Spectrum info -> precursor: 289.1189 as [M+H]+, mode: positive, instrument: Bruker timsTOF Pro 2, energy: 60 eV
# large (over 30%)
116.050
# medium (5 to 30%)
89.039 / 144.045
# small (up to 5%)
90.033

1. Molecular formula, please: C15H16N2O4
2. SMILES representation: O=C(O)CC1COCCN1C(=O)c1cccc2[nH]ccc12
